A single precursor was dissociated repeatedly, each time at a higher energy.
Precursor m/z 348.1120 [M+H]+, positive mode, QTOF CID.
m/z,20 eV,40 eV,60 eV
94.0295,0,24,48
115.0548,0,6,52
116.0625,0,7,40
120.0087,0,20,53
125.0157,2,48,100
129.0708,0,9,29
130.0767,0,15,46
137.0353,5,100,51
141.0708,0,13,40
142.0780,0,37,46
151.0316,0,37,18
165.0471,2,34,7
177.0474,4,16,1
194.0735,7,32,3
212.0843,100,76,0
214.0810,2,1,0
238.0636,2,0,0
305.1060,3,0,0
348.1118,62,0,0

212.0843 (C11H15ClNO+) dominates at low energy and 125.0157 (C7H6Cl+) at high energy.
{"formula": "C17H18ClN3O3", "smiles": "NC(=O)c1c[nH]c(C(=O)N2CC(CO)C(c3ccc(Cl)cc3)C2)c1", "name": "5-[(3R,4S)-3-(4-chlorophenyl)-4-(hydroxymethyl)pyrrolidine-1-carbonyl]-1H-pyrrole-3-carboxamide"}
